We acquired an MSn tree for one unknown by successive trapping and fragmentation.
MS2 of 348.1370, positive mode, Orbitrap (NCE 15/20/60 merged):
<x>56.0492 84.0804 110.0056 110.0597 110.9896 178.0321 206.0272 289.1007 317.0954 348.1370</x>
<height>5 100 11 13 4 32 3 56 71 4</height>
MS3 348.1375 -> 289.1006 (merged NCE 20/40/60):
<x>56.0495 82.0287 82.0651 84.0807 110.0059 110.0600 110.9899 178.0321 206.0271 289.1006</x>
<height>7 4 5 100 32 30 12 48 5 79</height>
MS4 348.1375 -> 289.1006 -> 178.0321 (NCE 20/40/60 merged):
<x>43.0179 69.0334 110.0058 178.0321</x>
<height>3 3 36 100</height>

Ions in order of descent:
C17H22N3O3S+ -(C2H5NO)-> C15H17N2O2S+ -(C6H9NO)-> C9H8NOS+
Q: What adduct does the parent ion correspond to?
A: [M+H]+
Q: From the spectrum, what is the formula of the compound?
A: C17H21N3O3S
Q: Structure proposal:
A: CNC(=O)C1CCCCN1C(=O)Cc1nc(-c2ccsc2)oc1C
